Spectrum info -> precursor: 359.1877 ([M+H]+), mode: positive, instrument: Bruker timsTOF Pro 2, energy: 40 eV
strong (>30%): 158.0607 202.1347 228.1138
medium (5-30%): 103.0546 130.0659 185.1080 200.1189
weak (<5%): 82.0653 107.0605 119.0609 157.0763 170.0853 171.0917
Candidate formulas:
C22H22N4O (+3.0 ppm), C15H31FO6S (-5.9 ppm), C21H26O5 (+6.7 ppm); 58 CHNOPSFCl formulas within 10 ppm
Formula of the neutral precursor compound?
C22H22N4O
Peak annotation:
228.1138 C13H14N3O+; 202.1347 C12H16N3+; 200.1189 C12H14N3+; 185.1080 C12H13N2+; 158.0607 C10H8NO+; 130.0659 C9H8N+; 119.0609 C7H7N2+
Inferred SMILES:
Cc1ccc2cc(C(=O)N3CCC(c4nc5ccccc5[nH]4)CC3)[nH]c2c1
